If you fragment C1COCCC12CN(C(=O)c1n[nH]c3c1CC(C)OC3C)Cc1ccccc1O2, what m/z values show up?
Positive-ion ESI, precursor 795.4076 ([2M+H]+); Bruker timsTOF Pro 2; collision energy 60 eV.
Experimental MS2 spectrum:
mz: 97.0653; 107.0494; 179.0825; 196.1088; 262.1562; 274.1548; 292.1664; 398.2076
INTENSITY: 14; 4; 33; 21; 14; 6; 100; 13
